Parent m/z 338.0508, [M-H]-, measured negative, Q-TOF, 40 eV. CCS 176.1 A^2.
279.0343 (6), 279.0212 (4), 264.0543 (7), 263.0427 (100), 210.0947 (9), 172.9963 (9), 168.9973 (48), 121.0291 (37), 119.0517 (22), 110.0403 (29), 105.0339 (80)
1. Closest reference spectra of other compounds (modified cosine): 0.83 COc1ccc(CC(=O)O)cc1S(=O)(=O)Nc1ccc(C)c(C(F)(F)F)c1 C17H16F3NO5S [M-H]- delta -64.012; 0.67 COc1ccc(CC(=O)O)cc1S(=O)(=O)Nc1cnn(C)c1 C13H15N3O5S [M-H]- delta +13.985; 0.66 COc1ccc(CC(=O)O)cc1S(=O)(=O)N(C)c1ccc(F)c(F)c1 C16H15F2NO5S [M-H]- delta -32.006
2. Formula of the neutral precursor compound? C15H14FNO5S
3. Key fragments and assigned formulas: 172.9963 C6H4FNO2S-, 121.0291 C7H5O2-, 110.0403 C6H5FN-, 105.0339 C7H5O-
4. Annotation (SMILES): N(c1cccc(F)c1)S(=O)(=O)c1cc(CC(=O)O)ccc1OC
5. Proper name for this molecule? 2-{3-[(3-fluorophenyl)sulfamoyl]-4-methoxyphenyl}acetic acid
